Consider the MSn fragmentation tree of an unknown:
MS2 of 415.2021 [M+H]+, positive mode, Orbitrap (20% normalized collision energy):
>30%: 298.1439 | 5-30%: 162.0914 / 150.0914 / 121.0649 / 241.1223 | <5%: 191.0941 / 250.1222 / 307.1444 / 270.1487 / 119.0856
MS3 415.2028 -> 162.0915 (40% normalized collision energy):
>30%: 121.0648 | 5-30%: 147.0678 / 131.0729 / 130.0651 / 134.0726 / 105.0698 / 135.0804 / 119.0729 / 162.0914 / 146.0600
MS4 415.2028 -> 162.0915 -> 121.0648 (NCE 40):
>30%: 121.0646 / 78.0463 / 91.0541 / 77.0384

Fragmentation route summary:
C26H27N2O3+ -(C16H15NO2)-> C10H12NO+ -(C2H3N)-> C8H9O+
FORMULA	C26H26N2O3
SMILES	COc1ccc(C(CNC(=O)COc2ccccc2C)c2c[nH]c3ccccc23)cc1
